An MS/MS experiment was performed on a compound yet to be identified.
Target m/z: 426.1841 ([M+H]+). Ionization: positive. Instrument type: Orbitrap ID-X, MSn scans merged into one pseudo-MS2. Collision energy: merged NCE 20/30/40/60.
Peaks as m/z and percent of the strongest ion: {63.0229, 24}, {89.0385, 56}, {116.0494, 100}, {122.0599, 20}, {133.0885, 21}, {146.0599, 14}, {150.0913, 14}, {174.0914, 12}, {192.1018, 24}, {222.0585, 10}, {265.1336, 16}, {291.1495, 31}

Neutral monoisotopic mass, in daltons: 425.1773
Deduce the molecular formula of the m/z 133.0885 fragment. C9H11N+
Best-fit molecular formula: C23H27N3O3S
Unsaturation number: 12
Q: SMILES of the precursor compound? CC(=O)N1CCCc2ccc(S(=O)(=O)N(Cc3ccc(C#N)cc3)CC(C)C)cc21
